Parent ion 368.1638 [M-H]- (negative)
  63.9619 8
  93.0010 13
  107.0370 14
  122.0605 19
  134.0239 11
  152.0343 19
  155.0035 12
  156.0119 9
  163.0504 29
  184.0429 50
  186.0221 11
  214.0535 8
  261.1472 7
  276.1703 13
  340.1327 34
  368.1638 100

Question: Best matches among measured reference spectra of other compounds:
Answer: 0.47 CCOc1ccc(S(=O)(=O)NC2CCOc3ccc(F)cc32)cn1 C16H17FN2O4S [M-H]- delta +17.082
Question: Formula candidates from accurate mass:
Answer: C17H30ClF2NOS (+1.6 ppm), C12H25ClF5N5 (-2.1 ppm), C17H27N3O4S (-3.1 ppm); 32 CHNOPSFCl formulas within 5 ppm
Question: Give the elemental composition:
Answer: C17H27N3O4S
Question: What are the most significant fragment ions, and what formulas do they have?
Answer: 340.1327 C15H22N3O4S-; 184.0429 C8H10NO2S-; 163.0504 C8H7N2O2-; 122.0605 C7H8NO-; 107.0370 C6H5NO-
Question: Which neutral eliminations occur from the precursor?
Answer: C2H4 (ethylene) to 340.1327
Question: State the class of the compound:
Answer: Benzene and substituted derivatives / Benzoic acids and derivatives
Question: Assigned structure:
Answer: CCN1CCCC1CNC(=O)c1cc(S(=O)(=O)CC)c(N)cc1OC
Question: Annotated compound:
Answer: amisulpride
Question: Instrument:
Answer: Orbitrap ID-X
Question: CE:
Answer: stepped or merged NCE 20/30/60
